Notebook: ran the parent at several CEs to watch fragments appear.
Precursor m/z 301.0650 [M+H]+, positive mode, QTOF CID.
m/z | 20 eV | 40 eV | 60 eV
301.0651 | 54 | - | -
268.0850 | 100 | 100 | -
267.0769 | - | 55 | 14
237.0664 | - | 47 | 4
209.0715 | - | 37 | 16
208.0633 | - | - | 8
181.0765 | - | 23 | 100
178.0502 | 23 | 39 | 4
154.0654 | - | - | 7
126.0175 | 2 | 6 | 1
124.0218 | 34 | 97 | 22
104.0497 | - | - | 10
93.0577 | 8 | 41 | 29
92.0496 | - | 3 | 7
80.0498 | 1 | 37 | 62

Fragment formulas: 178.0502 C9H8NO3+; 124.0218 C6H6NS+; 104.0497 C7H6N+; 93.0577 C6H7N+; 80.0498 C5H6N+. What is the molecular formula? C15H12N2O3S. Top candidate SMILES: COC(=O)c1ccc2nc(SCc3ccncc3)oc2c1. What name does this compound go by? methyl 2-{[(pyridin-4-yl)methyl]sulfanyl}-1,3-benzoxazole-6-carboxylate.
